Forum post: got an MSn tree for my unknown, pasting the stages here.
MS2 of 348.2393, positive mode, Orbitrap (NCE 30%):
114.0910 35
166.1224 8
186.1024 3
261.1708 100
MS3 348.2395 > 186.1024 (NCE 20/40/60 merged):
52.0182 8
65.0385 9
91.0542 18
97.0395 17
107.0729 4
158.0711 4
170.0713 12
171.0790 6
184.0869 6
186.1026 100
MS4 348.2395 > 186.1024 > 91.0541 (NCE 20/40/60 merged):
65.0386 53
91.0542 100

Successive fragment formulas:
C18H30N5O2+ -(C7H18N2O2)-> C11H12N3+ -(C4H5N3)-> C7H7+
Which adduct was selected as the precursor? [M+H]+. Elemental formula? C18H29N5O2. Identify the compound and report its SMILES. CN(CCN1CCOCC1)C(=O)C1CCC(Nc2cnccn2)CC1.
